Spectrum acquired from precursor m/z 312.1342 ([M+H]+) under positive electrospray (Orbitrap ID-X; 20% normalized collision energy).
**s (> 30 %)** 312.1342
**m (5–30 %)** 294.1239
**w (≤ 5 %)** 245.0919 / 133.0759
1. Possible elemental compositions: C17H17N3O3 (-0.2 ppm), C13H21F3NO2P (+2.3 ppm), C12H20F3N3OS (-3.2 ppm), C14H18FN3O4 (-3.9 ppm); 18 CHNOPSFCl formulas within 5 ppm
2. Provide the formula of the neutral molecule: C17H17N3O3
3. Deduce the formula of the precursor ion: C17H18N3O3+
4. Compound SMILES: C1(c2nc(C)cc(C(=O)Nc3ccc4c(c3)OCCO4)n2)CC1
5. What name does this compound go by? 2-Cyclopropyl-N-(2,3-dihydro-1,4-benzodioxin-6-yl)-6-methylpyrimidine-4-carboxamide
